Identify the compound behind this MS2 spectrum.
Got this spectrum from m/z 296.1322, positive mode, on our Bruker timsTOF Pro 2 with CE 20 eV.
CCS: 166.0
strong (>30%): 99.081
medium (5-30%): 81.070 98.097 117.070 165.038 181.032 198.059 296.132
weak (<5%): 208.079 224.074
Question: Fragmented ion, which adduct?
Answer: [M+H]+
Question: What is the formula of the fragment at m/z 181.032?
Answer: C9H9O2S+
Question: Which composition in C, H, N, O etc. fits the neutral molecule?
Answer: C15H21NO3S
Question: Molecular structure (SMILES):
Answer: CC(NS(=O)(=O)c1ccc2c(c1)CCC2)C1CCCO1
